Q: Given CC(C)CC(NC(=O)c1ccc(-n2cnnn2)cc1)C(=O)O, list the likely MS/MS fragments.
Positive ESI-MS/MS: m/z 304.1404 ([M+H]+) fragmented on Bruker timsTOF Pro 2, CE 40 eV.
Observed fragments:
[(117.0451) 100, (145.0400) 85, (119.0606) 25, (258.1356) 19 [C13H16N5O+], (90.0335) 14 [C6H4N+], (145.0530) 12, (103.0182) 10 [C7H3O+], (104.0250) 8]
CCS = 188.2
